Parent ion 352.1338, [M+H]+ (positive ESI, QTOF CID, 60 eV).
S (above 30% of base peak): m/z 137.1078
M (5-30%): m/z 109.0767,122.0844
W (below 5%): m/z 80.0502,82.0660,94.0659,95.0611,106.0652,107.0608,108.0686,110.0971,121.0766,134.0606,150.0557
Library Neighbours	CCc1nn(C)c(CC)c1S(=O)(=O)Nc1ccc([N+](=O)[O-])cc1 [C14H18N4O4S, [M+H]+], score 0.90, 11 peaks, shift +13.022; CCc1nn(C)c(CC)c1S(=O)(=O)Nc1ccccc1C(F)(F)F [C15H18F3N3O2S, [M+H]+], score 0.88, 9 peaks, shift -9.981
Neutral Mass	351.1253
Formula	C16H21N3O4S
Precursor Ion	C16H22N3O4S+
Smiles	CCc1nn(C)c(CC)c1S(=O)(=O)N(C)c1ccc(C(=O)O)cc1
